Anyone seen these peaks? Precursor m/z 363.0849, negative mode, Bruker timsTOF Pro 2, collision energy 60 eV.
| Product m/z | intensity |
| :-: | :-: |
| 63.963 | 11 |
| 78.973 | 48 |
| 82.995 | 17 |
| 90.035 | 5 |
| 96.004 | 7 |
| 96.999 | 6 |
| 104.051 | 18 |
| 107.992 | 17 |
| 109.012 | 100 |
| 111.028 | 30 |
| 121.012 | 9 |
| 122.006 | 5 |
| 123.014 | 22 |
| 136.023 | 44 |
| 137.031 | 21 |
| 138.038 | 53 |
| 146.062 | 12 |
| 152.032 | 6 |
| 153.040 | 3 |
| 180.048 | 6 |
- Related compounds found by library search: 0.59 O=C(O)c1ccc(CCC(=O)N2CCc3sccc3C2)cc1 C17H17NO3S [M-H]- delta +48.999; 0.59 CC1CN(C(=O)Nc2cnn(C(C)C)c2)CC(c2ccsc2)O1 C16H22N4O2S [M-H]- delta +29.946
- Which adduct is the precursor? [M-H]-
- So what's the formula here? C17H20N2O3S2
- In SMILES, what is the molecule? c1csc2c1CN(C(=O)CCNS(=O)(=O)Cc1ccccc1)CC2
